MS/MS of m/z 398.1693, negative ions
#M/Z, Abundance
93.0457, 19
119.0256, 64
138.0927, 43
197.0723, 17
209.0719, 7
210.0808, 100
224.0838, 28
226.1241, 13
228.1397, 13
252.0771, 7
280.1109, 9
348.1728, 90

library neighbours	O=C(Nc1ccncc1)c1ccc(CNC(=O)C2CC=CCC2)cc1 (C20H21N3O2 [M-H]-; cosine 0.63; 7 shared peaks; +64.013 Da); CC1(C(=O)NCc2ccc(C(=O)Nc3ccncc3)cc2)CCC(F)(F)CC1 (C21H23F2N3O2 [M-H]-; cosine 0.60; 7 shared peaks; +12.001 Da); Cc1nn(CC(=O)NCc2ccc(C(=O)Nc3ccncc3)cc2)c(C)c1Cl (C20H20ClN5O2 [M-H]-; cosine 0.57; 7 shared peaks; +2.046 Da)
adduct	[M-H]-
formula	C22H23F2N3O2
precursor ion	C22H22F2N3O2-
smiles	O=C(Nc1ccncc1)c1ccc(CNC(=O)C2CCCC3(C2)CC3(F)F)cc1
instrument	Bruker timsTOF Pro 2
collision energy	60 eV
ccs	212.6
